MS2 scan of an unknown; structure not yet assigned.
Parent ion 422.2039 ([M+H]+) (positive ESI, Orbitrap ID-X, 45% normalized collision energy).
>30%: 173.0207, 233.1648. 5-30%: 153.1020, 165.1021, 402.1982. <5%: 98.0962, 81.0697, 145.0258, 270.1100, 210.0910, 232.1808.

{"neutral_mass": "421.1977", "precursor_ion": "C22H27F3N3O2+", "fragments": "233.1648 C14H21N2O+; 173.0207 C8H4F3O+; 153.1020 C8H13N2O+", "formula": "C22H26F3N3O2", "rdbe": "10", "groups": "amide; benzene ring; piperidine; trifluoromethyl", "smiles": "CC(C)(C)c1ccc(=O)n(CC2CCN(C(=O)c3ccccc3C(F)(F)F)CC2)n1"}
